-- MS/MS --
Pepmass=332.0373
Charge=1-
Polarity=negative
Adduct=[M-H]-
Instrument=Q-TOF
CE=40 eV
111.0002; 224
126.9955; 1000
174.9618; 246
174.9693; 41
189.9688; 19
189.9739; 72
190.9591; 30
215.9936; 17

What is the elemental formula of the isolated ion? C13H15ClNO5S-. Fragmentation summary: 174.9618 C6H4ClO2S-, 126.9955 C6H4ClO-, 111.0002 C6H4Cl-. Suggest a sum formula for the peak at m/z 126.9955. C6H4ClO-. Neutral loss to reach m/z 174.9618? C7H11NO3. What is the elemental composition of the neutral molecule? C13H16ClNO5S. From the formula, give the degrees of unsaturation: 6. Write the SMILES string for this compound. CC1CCC(O)CN1S(=O)(=O)c1ccc(C(=O)O)c(Cl)c1.
